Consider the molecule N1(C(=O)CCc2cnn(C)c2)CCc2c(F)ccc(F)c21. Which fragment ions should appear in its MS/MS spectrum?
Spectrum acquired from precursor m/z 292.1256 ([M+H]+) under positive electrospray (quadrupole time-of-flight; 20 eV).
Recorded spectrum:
95.0606:76,137.0713:39,156.0623:15,292.1259:100
